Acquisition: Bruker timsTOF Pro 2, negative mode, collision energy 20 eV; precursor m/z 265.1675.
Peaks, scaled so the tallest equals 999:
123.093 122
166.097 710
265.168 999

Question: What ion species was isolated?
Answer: [M-H]-
Question: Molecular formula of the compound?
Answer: C13H22N4O2
Question: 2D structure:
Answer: CC(C)Cn1cc(C(=O)NC(C)(C)CC(N)=O)cn1
